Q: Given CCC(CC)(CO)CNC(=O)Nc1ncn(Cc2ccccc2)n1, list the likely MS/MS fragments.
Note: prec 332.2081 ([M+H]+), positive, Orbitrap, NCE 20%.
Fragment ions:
strong (>30%): 132.138 [C7H18NO+] 175.098 [C9H11N4+] 201.077 [C10H9N4O+]
medium (5-30%): 91.054 [C7H7+] 114.128 [C7H16N+] 218.104 [C10H12N5O+] 332.209 [C17H26N5O2+]
